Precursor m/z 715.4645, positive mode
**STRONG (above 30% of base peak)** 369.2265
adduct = [2M+Na]+
formula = C19H30N4O2
instrument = Bruker timsTOF Pro 2
collision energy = 20 eV
ccs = 282.4
